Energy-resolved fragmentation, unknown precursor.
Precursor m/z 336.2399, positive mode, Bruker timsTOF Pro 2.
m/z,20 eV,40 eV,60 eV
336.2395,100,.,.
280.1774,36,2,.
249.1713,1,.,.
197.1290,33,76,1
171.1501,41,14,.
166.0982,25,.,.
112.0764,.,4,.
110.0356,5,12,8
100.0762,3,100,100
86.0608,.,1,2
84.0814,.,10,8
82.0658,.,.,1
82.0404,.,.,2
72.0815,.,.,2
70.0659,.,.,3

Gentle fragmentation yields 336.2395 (C17H30N5O2+) as the main ion, while stronger fragmentation makes 100.0762 (C5H10NO+) the main ion.
ADDUCT: [M+H]+
FRAGMENTS: 280.1774 C13H22N5O2+; 197.1290 C10H17N2O2+; 171.1501 C9H19N2O+; 166.0982 C8H12N3O+; 110.0356 C4H4N3O+; 100.0762 C5H10NO+; 84.0814 C5H10N+
FORMULA: C17H29N5O2
SMILES: c1nn(C(C)(C)C)cc1NC(=O)N1CCC(CN2CCOCC2)C1
